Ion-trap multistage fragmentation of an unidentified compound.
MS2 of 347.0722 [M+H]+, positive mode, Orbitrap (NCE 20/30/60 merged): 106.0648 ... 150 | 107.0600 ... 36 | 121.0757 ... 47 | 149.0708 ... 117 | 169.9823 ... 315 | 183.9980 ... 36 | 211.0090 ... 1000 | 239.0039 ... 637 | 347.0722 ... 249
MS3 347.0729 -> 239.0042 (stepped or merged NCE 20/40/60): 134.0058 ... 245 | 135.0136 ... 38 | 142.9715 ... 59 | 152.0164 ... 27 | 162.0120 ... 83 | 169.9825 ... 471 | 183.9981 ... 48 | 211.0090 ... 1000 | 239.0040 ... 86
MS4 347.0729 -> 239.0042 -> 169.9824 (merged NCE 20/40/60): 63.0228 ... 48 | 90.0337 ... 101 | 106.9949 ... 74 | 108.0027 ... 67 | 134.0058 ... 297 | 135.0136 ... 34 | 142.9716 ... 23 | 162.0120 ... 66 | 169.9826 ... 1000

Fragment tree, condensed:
C16H16ClN4OS+ -(C6H8N2)-> C10H8ClN2OS+ -(C3H3NO)-> C7H5ClNS+
Which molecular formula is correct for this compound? C16H15ClN4OS
Inferred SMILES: C(C(=O)NCc1ccncc1)N(C)c1nc2c(Cl)cccc2s1
